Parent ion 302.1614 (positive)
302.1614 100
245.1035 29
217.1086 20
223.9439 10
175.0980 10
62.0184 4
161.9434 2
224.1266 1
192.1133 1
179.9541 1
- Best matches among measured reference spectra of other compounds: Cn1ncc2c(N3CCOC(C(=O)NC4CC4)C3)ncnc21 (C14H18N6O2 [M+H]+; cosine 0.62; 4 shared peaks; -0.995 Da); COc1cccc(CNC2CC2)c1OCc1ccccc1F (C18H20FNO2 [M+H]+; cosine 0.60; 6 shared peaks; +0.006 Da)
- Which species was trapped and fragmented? [M+H]+
- What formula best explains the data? C15H19N5O2
- Best-matching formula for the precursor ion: C15H20N5O2+
- Identify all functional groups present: amide; pyridine; morpholine; imidazole
- What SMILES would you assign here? Cn1c(N2CCOC(C(=O)NC3CC3)C2)nc2cccnc21
- Instrument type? Orbitrap ID-X
- Collision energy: NCE 20
